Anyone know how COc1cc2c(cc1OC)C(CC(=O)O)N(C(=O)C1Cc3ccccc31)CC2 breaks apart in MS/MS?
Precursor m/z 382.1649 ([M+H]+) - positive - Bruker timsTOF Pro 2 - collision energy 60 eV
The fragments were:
77.0388, Intensität 20 | 103.0545, Intensität 100 | 105.0701, Intensität 29 | 145.0621, Intensität 11 | 146.0630, Intensität 19 | 175.0662, Intensität 20 | 176.0706, Intensität 15 | 177.0784, Intensität 12 | 190.0870, Intensität 20 | 192.1026, Intensität 29
CCS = 193.8
